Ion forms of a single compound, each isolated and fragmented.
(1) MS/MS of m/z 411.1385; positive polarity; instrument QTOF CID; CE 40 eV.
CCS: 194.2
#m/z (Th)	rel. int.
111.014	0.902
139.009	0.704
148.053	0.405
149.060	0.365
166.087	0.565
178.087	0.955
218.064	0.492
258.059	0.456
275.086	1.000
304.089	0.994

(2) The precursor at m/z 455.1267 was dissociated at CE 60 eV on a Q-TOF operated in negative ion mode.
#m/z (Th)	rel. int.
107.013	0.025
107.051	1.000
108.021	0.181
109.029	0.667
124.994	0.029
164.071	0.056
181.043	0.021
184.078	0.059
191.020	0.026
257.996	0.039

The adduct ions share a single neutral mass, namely 410.1312 from 411.1385 as [M+H]+; 410.1285 from 455.1267 as [M+HCOO]-.
Q: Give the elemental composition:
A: C22H22N2O4S
Q: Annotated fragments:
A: from the [M+H]+ precursor, 304.089 C15H16N2O3S+, 178.087 C10H12NO2+, 166.087 C9H12NO2+, 139.009 C6H5NOS+, 111.014 C5H5NS+
Q: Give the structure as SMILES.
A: c1ccc2c(c1)OC(CNC(=O)Cc1csc(COc3ccc(C)cc3)n1)CO2
